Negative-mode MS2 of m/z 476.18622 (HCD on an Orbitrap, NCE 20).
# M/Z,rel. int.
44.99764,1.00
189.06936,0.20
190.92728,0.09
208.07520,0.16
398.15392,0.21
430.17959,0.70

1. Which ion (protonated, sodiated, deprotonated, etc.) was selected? [M+HCOO]-
2. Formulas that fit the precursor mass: C22H29N3O4S (+0.3 ppm), C14H25N9O7 (+0.7 ppm), C13H28F6N5O2P (-1.1 ppm), C25H25F4NO (+1.8 ppm), C13H28F3N9S2 (+4.4 ppm); 67 CHNOPSFCl formulas within 5 ppm
3. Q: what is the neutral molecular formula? C22H29N3O4S
4. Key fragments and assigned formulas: 430.17959 C22H28N3O4S-; 398.15392 C21H24N3O3S-; 208.07520 C6H14N3O3S-
5. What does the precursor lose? CH2O2 (formic acid from the adduct) to 430.17959
6. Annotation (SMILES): COC1(CNC(=O)NC(c2ccccc2)c2ccccc2)CCN(S(C)(=O)=O)CC1
